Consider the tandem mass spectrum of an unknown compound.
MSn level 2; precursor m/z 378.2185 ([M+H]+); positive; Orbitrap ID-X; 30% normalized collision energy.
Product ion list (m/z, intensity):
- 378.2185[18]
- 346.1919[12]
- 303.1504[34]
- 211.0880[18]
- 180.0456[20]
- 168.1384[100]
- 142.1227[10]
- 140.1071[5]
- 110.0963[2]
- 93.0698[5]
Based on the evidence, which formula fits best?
C20H28FN3O3
Annotation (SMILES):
COCCN1C2CCC1CC(N(C)C(=O)c1ccc(NC(C)=O)c(F)c1)C2
